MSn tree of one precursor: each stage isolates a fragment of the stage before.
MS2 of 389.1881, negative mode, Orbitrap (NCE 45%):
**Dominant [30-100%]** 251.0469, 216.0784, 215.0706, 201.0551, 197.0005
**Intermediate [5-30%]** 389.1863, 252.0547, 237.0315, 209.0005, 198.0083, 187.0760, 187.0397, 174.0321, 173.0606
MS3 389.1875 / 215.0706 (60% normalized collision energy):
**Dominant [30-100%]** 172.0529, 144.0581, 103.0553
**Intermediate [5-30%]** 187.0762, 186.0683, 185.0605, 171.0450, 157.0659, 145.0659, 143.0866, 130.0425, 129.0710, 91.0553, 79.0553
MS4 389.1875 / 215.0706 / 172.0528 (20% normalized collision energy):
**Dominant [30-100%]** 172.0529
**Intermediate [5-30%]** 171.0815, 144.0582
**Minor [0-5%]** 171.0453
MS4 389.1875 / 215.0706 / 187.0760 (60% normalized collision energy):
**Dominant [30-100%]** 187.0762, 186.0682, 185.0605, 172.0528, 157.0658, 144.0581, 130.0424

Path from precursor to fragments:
C23H30ClO3-, minus C10H19Cl gives C13H11O3-, minus C2H3O gives C11H8O2-
C23H30ClO3-, minus C10H19Cl gives C13H11O3-, minus CO gives C12H11O2-
1. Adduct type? [M-H]-
2. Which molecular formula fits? C23H31ClO3
3. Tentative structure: CC(C)=CCCC(C)=CCCC(C)=CCc1c(O)c(Cl)c(C)c(C=O)c1O
4. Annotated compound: Ilicicolin A
